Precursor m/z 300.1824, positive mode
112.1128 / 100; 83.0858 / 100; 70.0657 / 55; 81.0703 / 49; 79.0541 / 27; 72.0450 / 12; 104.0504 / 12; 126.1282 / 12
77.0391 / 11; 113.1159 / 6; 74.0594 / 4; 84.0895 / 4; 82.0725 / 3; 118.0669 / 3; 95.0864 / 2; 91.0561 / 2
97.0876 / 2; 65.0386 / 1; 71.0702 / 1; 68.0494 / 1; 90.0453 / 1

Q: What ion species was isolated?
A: [M+H]+
Q: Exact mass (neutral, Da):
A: 299.1746
Q: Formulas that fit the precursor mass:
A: C16H21N5O (+1.7 ppm), C12H26FNO6 (+2.4 ppm), C11H27FN3O3P (-7.6 ppm), C9H26N5O4P (+9.6 ppm); 17 CHNOPSFCl formulas within 10 ppm
Q: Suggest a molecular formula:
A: C16H21N5O
Q: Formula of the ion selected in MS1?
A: C16H22N5O+
Q: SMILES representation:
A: CN(C(=O)Cn1nnc(-c2ccccc2)n1)C1CCCCC1
Q: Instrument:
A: Bruker timsTOF Pro 2
Q: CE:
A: 60 eV
Q: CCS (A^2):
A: 179.3
